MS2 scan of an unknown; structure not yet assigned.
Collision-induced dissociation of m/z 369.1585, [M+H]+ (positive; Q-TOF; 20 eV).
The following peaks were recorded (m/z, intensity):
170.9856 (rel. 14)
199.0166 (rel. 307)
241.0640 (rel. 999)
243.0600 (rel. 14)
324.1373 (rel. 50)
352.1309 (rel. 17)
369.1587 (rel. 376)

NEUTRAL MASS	368.1503
PRECURSOR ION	C18H26ClN2O4+
FRAGMENTS	324.1373 C17H23ClNO3+, 199.0166 C9H8ClO3+
NEUTRAL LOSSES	CH3NO (formamide (or NH3 + CO)) to 324.1373
FORMULA	C18H25ClN2O4
RDBE	7
GROUPS	amide, benzene ring, pyrrolidine, aryl chloride
SMILES	CCCOc1c(Cl)cc(C(=O)N2CCC(C)(C(N)=O)C2)cc1OCC
